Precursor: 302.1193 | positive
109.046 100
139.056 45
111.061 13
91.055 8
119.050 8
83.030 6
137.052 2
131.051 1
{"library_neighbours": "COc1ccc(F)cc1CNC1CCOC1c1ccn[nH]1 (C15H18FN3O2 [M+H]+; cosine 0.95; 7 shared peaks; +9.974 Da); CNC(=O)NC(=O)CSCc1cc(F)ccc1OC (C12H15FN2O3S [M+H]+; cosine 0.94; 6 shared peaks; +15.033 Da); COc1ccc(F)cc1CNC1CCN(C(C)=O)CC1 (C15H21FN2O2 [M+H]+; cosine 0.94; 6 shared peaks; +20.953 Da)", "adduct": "[M+H]+", "candidate_formulas": "C17H16FNO3 (+2.0 ppm), C7H17F2N7O2S (-4.1 ppm), C12H25ClFNS2 (+6.4 ppm), C14H20FNO3S (-9.2 ppm); 39 CHNOPSFCl formulas within 10 ppm", "formula": "C17H16FNO3", "fragments": "139.056 C8H8FO+; 111.061 C7H8F+; 109.046 C7H6F+; 83.030 C5H4F+", "diagnostic_ions": "109.046 = fluorobenzyl", "groups": "amide, methoxy, benzene ring, aryl fluoride", "smiles": "c1cc(F)cc(CNC(=O)C2COc3ccccc32)c1OC", "instrument": "Bruker timsTOF Pro 2", "collision_energy": "40 eV", "ccs": "166.0"}
